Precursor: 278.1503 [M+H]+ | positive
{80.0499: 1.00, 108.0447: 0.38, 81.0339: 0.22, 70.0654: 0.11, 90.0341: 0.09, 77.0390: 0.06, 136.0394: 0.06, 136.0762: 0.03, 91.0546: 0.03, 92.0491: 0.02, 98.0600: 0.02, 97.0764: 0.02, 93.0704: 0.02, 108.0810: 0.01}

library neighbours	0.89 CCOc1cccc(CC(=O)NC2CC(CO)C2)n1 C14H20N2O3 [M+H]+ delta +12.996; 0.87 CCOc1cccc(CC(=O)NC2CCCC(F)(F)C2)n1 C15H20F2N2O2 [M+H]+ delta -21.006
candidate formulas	C14H19N3O3 (+1.4 ppm), C12H21F2N3S (+2.2 ppm), C11H20FN3O4 (-2.7 ppm), C9H20ClN7O (+4.5 ppm); 11 CHNOPSFCl formulas within 10 ppm
formula	C14H19N3O3
precursor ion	C14H20N3O3+
fragments	108.0447 C6H6NO+; 81.0339 C5H5O+; 80.0499 C5H6N+
smiles	CCOc1cccc(CC(=O)NC2CCCNC2=O)n1
instrument	Bruker timsTOF Pro 2
collision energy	60 eV
ccs	165.2
